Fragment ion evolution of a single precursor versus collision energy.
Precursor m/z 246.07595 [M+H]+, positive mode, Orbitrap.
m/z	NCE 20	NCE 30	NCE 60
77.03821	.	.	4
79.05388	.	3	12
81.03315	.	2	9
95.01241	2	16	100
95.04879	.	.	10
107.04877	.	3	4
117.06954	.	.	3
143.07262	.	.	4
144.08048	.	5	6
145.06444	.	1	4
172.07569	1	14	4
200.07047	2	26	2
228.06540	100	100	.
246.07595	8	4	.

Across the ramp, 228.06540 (C13H10NO3+) is the base peak at the low end and 95.01241 (C5H3O2+) at the high end.
Q: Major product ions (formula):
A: 228.06540 C13H10NO3+, 200.07047 C12H10NO2+, 172.07569 C11H10NO+, 95.01241 C5H3O2+, 79.05388 C6H7+
Q: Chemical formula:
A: C13H11NO4
Q: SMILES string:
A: Cc1ccc(C(=O)O)cc1NC(=O)c1ccco1
